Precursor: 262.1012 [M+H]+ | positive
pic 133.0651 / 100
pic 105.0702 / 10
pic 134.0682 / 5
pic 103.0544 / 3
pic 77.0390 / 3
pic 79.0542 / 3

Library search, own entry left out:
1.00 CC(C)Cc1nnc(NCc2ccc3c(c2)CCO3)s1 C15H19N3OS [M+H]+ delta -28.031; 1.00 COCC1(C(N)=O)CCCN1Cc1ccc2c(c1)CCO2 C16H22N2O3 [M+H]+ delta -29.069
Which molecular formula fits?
C13H15N3OS
Do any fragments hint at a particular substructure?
77.0390 = phenyl
Tentative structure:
c1cc2c(cc1CNc1nnc(CC)s1)CCO2
Title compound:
N-[(2,3-dihydro-1-benzofuran-5-yl)methyl]-5-ethyl-1,3,4-thiadiazol-2-amine
Instrument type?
Bruker timsTOF Pro 2
Which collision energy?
40 eV
CCS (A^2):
160.1
